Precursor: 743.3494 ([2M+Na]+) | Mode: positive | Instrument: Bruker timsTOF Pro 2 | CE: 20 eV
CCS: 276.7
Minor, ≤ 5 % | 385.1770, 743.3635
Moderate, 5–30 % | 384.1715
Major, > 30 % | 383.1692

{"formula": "C18H24N4O4", "fragments": "383.1692 C18H24N4NaO4+"}
